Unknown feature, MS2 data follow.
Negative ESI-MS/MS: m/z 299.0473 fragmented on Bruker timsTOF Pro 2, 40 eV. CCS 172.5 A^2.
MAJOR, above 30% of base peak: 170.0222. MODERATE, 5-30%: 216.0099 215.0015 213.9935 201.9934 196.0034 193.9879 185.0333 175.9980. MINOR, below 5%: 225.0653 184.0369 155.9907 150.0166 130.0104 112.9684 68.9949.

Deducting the [M-H]- adduct from the precursor gives 299.0473 + 1.0073 = 300.0546 Da.
Mass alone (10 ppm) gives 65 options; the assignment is C13H11F3N2OS, error +0.5 ppm, RDBE 8.
Identify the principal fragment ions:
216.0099 C9H5F3NS-, loss of C4H5NO
215.0015 C9H4F3NS-, loss of C4H6NO
213.9935 C9H3F3NS-, loss of C4H7NO
201.9934 C8H3F3NS-, loss of C5H7NO
196.0034 C9H4F2NS-, loss of C4H6FNO
175.9980 C9H3FNS-, loss of C4H7F2NO
170.0222 C8H3F3N-, loss of C5H7NOS
Fragments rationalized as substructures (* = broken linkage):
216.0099 *CSc1ccc(C#N)c(C(F)(F)F)c1
215.0015 *CSc1ccc(C#N)c(C(F)(F)F)c1
213.9935 *CSc1ccc(C#N)c(C(F)(F)F)c1
201.9934 *Sc1ccc(C#N)c(C(F)(F)F)c1
Verdict: C=CCNC(=O)CSc1ccc(C#N)c(C(F)(F)F)c1 (formula C13H11F3N2OS).
